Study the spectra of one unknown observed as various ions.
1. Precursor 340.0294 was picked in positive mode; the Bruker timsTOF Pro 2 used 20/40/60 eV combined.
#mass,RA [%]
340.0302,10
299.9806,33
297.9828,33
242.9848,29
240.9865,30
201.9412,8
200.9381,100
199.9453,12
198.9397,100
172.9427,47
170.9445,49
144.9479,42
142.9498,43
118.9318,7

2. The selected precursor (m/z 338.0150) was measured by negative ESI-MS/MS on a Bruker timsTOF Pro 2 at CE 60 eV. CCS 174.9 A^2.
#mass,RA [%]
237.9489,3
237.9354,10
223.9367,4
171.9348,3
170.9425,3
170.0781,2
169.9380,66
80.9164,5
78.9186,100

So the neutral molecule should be 339.0221 from 340.0294 as [M+H]+; 339.0223 from 338.0150 as [M-H]-.
What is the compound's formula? C13H14BrN3O3
Which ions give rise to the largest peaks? from the [M+H]+ precursor, 297.9828 C10H9BrN3O3+, 240.9865 C10H10BrO2+, 198.9397 C7H4BrO2+, 170.9445 C6H4BrO+, 142.9498 C5H4Br+
Assigned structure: C(C)(C)Oc1cc(Br)cc(C(=O)Nc2nonc2C)c1
